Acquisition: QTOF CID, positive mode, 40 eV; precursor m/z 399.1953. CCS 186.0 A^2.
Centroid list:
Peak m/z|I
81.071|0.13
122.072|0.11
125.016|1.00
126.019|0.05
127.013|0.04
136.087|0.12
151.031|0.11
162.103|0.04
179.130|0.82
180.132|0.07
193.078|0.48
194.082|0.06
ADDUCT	[M+H]+
FORMULA	C22H27ClN4O
GROUPS	amide; aniline nitrogen; benzene ring; aryl chloride
SMILES	O=C(N1CCCN(c2cccnn2)CC1)C1(c2cccc(Cl)c2)CCCCC1
